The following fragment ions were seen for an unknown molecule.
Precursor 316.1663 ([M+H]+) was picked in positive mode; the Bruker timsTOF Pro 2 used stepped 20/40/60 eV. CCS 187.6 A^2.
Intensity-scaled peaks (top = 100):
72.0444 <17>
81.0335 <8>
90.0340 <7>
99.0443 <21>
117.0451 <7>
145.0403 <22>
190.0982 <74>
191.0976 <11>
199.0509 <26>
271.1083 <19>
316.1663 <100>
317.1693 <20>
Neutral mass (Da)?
315.1583
Precursor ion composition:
C17H22N3O3+
Base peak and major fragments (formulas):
271.1083 C15H15N2O3+; 199.0509 C11H7N2O2+; 190.0982 C10H12N3O+; 145.0403 C8H5N2O+; 72.0444 C3H6NO+
m/z 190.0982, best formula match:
C10H12N3O+
Which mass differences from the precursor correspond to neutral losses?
C2H7N (dimethylamine or ethylamine) to 271.1083
State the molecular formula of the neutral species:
C17H21N3O3
Rings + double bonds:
9
Which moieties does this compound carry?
amide, benzene ring
What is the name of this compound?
3-[5-(3-ethoxycyclobutyl)-1,2,4-oxadiazol-3-yl]-N,N-dimethylbenzamide
Resolved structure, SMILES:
CCOC1CC(c2nc(-c3cccc(C(=O)N(C)C)c3)no2)C1
